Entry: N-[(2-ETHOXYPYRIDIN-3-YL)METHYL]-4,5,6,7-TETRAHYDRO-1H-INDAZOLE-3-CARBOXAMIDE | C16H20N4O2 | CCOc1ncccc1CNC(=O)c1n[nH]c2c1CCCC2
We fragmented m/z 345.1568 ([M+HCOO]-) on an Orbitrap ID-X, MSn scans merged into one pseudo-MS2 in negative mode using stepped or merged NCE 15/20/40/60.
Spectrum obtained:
• [299.1513,100]
• [121.0772,93]
• [164.0829,73]
• [119.0615,27]
• [41.9984,20]
• [44.9978,18]
• [93.0458,8]
• [271.1199,6]
• [52.0192,5]
• [94.0298,5]
• [253.1095,3]
• [148.0279,3]
• [176.0829,3]
• [121.0408,3]
• [66.0348,3]
• [177.0669,2]
